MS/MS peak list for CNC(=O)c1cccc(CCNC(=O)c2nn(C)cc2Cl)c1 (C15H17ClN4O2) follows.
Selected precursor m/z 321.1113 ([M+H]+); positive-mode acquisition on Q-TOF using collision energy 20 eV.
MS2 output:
# Intense
290.070 [C14H13ClN3O2+]
# Moderate
162.092 [C10H12NO+] 303.101 [C15H16ClN4O+] 321.111 [C15H18ClN4O2+]
